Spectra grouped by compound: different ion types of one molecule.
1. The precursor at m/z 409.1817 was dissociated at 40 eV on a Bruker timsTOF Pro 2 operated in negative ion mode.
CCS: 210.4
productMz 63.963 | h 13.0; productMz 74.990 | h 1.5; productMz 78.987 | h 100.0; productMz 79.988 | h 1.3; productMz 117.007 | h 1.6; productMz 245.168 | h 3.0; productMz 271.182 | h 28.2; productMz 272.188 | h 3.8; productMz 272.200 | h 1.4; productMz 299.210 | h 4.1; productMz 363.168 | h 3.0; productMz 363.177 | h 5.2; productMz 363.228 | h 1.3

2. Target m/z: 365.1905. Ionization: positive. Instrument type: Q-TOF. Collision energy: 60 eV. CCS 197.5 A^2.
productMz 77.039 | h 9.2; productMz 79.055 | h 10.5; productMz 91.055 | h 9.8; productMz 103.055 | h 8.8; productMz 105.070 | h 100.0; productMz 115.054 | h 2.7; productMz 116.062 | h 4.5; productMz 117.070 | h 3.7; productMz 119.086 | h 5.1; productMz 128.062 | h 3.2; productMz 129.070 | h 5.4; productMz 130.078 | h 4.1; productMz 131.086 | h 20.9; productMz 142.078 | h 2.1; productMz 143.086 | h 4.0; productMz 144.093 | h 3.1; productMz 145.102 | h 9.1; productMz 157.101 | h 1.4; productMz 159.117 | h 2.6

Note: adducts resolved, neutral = 364.1835 from 409.1817 as [M+HCOO]-, 364.1832 from 365.1905 as [M+H]+.
- Give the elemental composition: C19H28N2O3S
- Can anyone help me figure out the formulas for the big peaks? from the [M+H]+ precursor, 131.086 C10H11+, 105.070 C8H9+, 91.055 C7H7+, 79.055 C6H7+, 77.039 C6H5+
- Inferred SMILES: Cc1ccc(CCC2CCN(C(=O)NC3CCS(=O)(=O)C3)CC2)cc1
- Can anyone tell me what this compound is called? N-(1,1-dioxo-1lambda6-thiolan-3-yl)-4-[2-(4-methylphenyl)ethyl]piperidine-1-carboxamide
